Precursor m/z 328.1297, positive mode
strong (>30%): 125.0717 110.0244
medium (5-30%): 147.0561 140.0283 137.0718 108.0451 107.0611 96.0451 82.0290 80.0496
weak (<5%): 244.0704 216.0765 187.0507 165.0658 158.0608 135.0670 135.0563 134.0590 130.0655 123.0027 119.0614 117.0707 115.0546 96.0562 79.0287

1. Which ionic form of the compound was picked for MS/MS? [M+H]+
2. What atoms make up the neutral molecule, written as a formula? C17H17N3O4
3. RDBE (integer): 11
4. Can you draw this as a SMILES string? Cc1ccc(O)c(NC(=O)CN2C(=O)C3C4C=CC(C4)C3C2=O)n1
5. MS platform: Bruker timsTOF Pro 2
6. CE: 60 eV
7. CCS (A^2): 175.0
